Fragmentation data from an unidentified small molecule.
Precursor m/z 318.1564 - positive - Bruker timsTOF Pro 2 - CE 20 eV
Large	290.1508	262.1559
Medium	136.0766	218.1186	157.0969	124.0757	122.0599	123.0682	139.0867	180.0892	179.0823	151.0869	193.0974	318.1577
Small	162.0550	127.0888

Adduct [M+H]+ -> M = 318.1564 - 1.0073 = 317.1491 Da
Accurate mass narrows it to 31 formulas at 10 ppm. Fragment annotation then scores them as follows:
C15H19N5O3 +1.1 ppm, 99%
C10H20ClN9O +3.8 ppm, 99%
C9H20N9O2P +4.3 ppm, 99%
Tied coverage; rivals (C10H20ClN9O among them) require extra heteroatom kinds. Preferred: C15H19N5O3, +1.1 ppm, RDBE 9.
Diagnostic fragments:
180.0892 C7H10N5O+, loss of C8H10O2
136.0766 C8H10NO+, loss of C7H10N4O2
124.0757 C7H10NO+, loss of C8H10N4O2
123.0682 C5H7N4+, loss of C10H13NO3
122.0599 C7H8NO+, loss of C8H12N4O2
Identified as c1(NC(=O)Cn2nnnc2C2CCOCC2)ccc(OC)cc1 (molecular formula C15H19N5O3).
